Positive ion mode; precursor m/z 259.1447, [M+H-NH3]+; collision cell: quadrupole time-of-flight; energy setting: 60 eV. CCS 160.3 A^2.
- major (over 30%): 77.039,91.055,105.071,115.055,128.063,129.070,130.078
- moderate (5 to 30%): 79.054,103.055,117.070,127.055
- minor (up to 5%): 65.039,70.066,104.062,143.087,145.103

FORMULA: C15H21N3O2
SMILES: Cc1cccc(C2CCCN2C(=O)CCNC(N)=O)c1
